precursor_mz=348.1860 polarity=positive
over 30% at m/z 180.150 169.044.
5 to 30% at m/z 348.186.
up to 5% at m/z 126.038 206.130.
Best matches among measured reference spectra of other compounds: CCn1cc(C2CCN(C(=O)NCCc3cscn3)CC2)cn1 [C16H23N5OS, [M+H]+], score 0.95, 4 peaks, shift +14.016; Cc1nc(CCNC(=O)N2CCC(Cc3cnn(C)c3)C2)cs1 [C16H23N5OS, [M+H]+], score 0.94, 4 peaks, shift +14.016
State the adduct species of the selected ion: [M+H]+
What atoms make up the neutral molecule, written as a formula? C17H25N5OS
Please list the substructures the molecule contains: urea, piperidine, pyrazole, thiazole
Structure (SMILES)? CCn1cc(C2CCN(C(=O)NCC(C)c3nccs3)CC2)cn1
Instrument: Bruker timsTOF Pro 2
CE: 20 eV
Collision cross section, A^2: 190.6
